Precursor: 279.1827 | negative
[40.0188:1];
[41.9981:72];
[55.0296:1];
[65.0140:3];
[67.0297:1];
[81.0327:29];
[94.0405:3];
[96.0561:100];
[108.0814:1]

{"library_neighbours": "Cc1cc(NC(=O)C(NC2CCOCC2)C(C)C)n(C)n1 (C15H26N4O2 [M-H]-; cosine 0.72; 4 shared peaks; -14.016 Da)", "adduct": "[M-H]-", "candidate_formulas": "C14H24N4O2 (+0.2 ppm), C9H25ClN8 (+3.2 ppm), C13H28O6 (+5.0 ppm); 4 CHNOPSFCl formulas within 5 ppm", "formula": "C14H24N4O2", "diagnostic_ions": "41.9981 = cyanate", "groups": "alcohol, urea, pyrazole", "smiles": "OCC(C)(NC(=O)Nc1ccnn1C)C1CCCCC1", "name": "1-(2-cyclohexyl-1-hydroxypropan-2-yl)-3-(1-methyl-1H-pyrazol-5-yl)urea", "instrument": "Orbitrap ID-X", "collision_energy": "NCE 60%"}
